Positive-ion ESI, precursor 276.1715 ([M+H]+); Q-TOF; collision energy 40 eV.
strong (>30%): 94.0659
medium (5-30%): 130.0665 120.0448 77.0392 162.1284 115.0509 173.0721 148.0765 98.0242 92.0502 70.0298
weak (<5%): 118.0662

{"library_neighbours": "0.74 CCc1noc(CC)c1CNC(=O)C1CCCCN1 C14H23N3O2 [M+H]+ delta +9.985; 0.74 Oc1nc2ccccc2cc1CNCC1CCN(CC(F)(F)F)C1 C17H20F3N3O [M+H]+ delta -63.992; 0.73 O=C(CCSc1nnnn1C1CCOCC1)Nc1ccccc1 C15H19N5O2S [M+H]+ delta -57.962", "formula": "C15H21N3O2", "fragments": "130.0665 C9H8N+; 120.0448 C7H6NO+; 94.0659 C6H8N+", "smiles": "c1cccc(N(CC2CCC2)C(=O)CCNC(N)=O)c1"}
